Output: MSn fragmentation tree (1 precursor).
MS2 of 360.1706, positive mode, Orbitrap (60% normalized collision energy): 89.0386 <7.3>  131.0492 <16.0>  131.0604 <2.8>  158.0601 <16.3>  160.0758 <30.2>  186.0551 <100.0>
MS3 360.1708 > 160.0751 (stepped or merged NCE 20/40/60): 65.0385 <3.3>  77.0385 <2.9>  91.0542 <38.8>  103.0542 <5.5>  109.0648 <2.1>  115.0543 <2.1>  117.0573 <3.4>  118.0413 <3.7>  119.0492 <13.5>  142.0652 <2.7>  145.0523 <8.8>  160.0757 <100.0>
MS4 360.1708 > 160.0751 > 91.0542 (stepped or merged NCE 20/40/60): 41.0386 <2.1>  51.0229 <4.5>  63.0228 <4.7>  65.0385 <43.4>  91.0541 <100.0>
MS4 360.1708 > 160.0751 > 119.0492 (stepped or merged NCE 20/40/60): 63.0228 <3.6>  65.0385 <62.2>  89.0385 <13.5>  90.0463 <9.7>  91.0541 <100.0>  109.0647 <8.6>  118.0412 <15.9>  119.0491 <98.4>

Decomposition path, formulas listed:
C22H22N3O2+ -(C12H12N2O)-> C10H10NO+ -(C2H3N)-> C8H7O+
{"adduct": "[M+H]+", "formula": "C22H21N3O2", "smiles": "CC(C)n1ccc2c(NC(=O)c3cn(C)c(=O)c4ccccc34)cccc21"}
